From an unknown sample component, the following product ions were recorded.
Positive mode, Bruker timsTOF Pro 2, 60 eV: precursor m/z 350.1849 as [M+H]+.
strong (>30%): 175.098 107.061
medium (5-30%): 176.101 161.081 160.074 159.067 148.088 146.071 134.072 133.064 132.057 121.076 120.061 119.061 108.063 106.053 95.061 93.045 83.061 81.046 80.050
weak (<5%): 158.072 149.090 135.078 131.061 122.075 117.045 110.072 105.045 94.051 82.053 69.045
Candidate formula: C17H19N9
Compound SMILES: N(c1ncnc2c1ncn2C1CC1)C(c1nccn1C)c1nccn1C
Q: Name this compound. N-[bis(1-methyl-1H-imidazol-2-yl)methyl]-9-cyclopropyl-9H-purin-6-amine
